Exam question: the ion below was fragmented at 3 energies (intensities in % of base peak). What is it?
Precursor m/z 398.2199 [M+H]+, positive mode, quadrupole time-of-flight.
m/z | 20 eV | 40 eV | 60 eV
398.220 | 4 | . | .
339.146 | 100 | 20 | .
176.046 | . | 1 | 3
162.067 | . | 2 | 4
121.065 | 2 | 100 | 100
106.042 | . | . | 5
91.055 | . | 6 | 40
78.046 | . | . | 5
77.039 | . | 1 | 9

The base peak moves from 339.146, C18H19N4O3+, at the lowest energy to 121.065, C8H9O+, at the highest.
What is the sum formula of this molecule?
C21H27N5O3
What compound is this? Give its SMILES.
COc1cccc(CN(CCN(C)C)C(=O)c2cnc3c(cnn3C)c2OC)c1
